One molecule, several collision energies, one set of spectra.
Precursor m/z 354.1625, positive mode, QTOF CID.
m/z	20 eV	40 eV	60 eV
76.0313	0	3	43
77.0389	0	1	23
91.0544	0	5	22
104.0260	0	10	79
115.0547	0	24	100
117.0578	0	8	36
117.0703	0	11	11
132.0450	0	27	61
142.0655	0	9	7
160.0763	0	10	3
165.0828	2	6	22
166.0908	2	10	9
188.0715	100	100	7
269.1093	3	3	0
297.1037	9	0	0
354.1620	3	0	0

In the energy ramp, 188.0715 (C11H10NO2+) starts as the base peak and 115.0547 (C9H7+) ends as it.
{"adduct": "[M+H]+", "formula": "C20H20FN3O2", "smiles": "N1(C(=O)c2cccc(C(=O)NC3CC3)c2)CCN(C)c2ccc(F)cc21", "name": "N-cyclopropyl-3-(7-fluoro-4-methyl-1,2,3,4-tetrahydroquinoxaline-1-carbonyl)benzamide"}
